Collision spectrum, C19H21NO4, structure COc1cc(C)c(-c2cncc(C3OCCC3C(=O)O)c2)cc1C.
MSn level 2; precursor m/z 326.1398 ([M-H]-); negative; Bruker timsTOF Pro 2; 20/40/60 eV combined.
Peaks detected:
236.1084, int 999 [C16H14NO-]
252.1397, int 726 [C17H18NO-]
326.1404, int 430 [C19H20NO4-]
221.0849, int 179 [C15H11NO-]
235.1005, int 66
220.0769, int 44 [C15H10NO-]
234.0922, int 23 [C16H12NO-]
Ion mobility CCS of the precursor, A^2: 188.6
